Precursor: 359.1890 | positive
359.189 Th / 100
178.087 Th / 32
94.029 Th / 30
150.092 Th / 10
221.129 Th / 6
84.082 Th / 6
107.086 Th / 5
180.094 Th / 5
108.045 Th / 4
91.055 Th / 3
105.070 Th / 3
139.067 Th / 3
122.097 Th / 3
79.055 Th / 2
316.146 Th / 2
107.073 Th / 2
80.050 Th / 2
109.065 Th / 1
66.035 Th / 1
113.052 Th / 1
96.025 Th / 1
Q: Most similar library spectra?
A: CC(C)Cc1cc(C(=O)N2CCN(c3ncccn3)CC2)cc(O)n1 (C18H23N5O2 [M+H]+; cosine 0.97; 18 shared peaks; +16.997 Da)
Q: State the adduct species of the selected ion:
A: [M+H]+
Q: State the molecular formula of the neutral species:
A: C19H23FN4O2
Q: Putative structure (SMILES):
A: CC(C)Cc1cc(C(=O)N2CCN(c3ccc(F)cn3)CC2)cc(O)n1
Q: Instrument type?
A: Bruker timsTOF Pro 2
Q: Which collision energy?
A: stepped 20/40/60 eV
Q: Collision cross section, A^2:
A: 191.5
